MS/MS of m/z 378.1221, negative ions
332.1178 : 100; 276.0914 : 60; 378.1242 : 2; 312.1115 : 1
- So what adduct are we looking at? [M+HCOO]-
- Monoisotopic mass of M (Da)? 333.1244
- Deduce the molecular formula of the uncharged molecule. C17H20ClN3O2
- Parent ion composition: C18H21ClN3O4-
- Precursor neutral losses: CH2O2 (formic acid from the adduct) to 332.1178
- Substructure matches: amide; alcohol; benzene ring; pyrrolidine; pyrazole; aryl chloride
- Deduced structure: Cc1n[nH]c(C)c1CC(=O)N1CCC(O)C1c1ccc(Cl)cc1
- Instrument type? Bruker timsTOF Pro 2
- Collision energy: 20 eV
- Collision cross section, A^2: 183.0
